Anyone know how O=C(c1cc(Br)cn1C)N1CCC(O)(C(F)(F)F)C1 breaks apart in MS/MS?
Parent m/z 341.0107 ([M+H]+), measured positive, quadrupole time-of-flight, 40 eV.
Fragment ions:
HIGH, >30%: [91.0358	182.0430	185.9558]
MID, 5-30%: [109.0269	110.0222	137.0208	139.0378	144.0267	154.0108	157.9600	164.0330]
LOW, <5%: [116.0310]
